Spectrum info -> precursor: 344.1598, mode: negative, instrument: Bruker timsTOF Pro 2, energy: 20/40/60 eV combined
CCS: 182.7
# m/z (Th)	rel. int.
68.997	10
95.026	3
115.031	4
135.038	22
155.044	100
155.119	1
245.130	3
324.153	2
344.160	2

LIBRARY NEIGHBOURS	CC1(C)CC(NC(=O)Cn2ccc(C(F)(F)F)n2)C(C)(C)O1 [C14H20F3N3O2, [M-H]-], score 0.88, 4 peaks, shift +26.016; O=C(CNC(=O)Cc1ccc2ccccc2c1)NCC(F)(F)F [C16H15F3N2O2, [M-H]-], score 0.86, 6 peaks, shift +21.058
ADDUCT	[M-H]-
NEUTRAL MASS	345.1664
FORMULA	C16H22F3N3O2
FRAGMENTS	155.044 C4H6F3N2O-, 135.038 C4H5F2N2O-, 115.031 C4H4FN2O-, 95.026 C4H3N2O-, 68.997 CF3-
GROUPS	amide, urea, benzene ring, trifluoromethyl
SMILES	Cc1cccc(C(C)(C)CNC(=O)NCC(=O)NCC(F)(F)F)c1
NAME	2-({[2-methyl-2-(3-methylphenyl)propyl]carbamoyl}amino)-N-(2,2,2-trifluoroethyl)acetamide
